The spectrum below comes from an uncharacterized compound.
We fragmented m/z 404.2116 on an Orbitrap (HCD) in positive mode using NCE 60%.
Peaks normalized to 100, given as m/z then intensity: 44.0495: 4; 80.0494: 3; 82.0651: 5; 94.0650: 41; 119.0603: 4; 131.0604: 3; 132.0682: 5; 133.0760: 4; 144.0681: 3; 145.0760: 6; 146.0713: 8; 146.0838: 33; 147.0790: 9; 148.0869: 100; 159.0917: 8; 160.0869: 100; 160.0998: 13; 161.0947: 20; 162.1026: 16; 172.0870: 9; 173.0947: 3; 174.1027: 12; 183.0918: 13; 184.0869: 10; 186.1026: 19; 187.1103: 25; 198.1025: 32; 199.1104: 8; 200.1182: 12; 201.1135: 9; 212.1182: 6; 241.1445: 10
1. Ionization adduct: [M+H]+
2. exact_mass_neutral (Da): 403.2042
3. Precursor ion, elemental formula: C20H30N5O2S+
4. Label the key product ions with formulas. 198.1025 C12H12N3+; 187.1103 C11H13N3+; 160.0869 C9H10N3+; 148.0869 C8H10N3+; 94.0650 C6H8N+
5. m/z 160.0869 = C9H10N3+
6. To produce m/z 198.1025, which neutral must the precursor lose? C8H18N2O2S
7. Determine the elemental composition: C20H29N5O2S
8. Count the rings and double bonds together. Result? 9
9. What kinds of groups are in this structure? aniline nitrogen; sulfonamide; benzene ring; pyrrolidine; imidazole
10. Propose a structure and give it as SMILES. C1CCCCN(S(=O)(=O)N2CC3CN(c4nc5ccccc5n4C)CC3C2)C1
